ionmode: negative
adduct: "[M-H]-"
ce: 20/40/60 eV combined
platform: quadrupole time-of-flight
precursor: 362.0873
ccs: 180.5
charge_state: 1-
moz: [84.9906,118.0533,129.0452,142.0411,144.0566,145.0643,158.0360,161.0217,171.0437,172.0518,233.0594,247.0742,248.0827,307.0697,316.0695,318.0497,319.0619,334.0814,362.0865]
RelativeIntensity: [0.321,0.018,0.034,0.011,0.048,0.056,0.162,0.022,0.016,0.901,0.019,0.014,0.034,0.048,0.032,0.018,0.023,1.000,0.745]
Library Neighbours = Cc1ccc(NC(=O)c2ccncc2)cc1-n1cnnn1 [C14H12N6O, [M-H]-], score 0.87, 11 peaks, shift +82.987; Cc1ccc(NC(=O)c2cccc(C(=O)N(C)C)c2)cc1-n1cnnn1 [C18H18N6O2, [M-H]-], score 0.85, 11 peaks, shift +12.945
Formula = C16H12F3N5O2
Fragments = 144.0566 C8H6N3-; 84.9906 CF3O-
Smiles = c1nnnn1-c1ccc(C)c(NC(=O)c2ccc(OC(F)(F)F)cc2)c1
Name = N-[2-methyl-5-(1H-1,2,3,4-tetrazol-1-yl)phenyl]-4-(trifluoromethoxy)benzamide
